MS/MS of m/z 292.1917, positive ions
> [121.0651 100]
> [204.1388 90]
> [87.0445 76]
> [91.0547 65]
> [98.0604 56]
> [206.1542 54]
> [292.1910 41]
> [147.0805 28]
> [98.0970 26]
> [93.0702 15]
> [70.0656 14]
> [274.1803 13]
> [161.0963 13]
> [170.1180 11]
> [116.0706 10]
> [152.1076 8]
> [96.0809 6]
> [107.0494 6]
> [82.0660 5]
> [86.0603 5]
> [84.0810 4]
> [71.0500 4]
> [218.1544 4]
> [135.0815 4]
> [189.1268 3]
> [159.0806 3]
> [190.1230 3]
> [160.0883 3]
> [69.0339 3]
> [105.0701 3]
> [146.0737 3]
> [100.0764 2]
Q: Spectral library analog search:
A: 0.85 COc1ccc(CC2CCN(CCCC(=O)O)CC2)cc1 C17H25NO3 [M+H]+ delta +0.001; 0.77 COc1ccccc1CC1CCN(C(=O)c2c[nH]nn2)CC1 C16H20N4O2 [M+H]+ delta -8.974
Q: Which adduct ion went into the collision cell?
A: [M+H]+
Q: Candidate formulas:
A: C17H25NO3 (+3.4 ppm), C12H26ClN5O (+6.3 ppm), C11H26N5O2P (+6.9 ppm), C14H29NO3S (-8.2 ppm); 10 CHNOPSFCl formulas within 10 ppm
Q: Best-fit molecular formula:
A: C17H25NO3
Q: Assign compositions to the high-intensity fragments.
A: 204.1388 C13H18NO+; 121.0651 C8H9O+; 87.0445 C4H7O2+
Q: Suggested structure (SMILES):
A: COc1ccccc1CC1CCN(CCCC(=O)O)CC1
Q: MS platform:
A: Bruker timsTOF Pro 2
Q: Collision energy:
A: 40 eV
